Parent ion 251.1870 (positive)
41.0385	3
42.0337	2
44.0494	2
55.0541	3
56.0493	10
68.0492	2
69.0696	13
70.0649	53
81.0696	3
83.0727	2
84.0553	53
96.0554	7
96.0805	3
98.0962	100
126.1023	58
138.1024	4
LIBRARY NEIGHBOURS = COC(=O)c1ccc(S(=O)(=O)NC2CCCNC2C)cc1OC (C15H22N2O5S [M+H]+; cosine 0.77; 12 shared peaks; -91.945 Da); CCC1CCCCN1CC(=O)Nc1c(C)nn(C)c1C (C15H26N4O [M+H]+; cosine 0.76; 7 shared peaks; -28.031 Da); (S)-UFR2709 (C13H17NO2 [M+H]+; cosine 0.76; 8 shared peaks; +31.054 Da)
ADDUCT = [M+H]+
FORMULA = C13H22N4O
SMILES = CC(C)c1cc(NC(=O)C2(C)CCCNC2)n[nH]1
INSTRUMENT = Orbitrap ID-X
COLLISION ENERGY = NCE 60
